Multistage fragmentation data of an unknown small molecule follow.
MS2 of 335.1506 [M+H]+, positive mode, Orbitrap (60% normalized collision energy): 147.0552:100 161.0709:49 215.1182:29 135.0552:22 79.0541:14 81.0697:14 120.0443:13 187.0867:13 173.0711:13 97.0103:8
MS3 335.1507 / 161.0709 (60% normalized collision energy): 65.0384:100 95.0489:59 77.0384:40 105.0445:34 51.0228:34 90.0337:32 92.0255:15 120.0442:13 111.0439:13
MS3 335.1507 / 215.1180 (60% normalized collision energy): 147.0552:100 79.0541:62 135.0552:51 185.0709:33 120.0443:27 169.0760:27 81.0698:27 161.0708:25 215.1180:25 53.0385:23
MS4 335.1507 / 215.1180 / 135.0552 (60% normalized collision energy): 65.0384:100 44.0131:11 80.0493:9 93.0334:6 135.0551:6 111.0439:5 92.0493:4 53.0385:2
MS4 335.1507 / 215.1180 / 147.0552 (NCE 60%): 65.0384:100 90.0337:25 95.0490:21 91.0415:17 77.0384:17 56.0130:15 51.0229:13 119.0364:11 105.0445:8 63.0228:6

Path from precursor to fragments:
C19H19N4O2+, minus C10H10N2O gives C9H9N2O+
C19H19N4O2+, minus C6H4N2O gives C13H15N2O+, minus C6H8 gives C7H7N2O+
C19H19N4O2+, minus C6H4N2O gives C13H15N2O+, minus C5H8 gives C8H7N2O+
FORMULA	C19H18N4O2
SMILES	N#Cc1ccnc(OCC2CCN(c3nc4ccccc4o3)CC2)c1
